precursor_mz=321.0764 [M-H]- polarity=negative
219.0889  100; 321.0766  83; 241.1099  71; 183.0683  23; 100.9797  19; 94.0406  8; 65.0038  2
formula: C14H15ClN4O3
fragments: 241.1099 C13H13N4O-; 219.0889 C10H11N4O2-; 183.0683 C10H7N4-; 100.9797 C4H2ClO-; 94.0406 C4H4N3-
smiles: O=C(NC1CCOCC1Nc1ccncn1)c1ccoc1Cl
instrument: Bruker timsTOF Pro 2
collision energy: 20/40/60 eV combined
ccs: 171.8
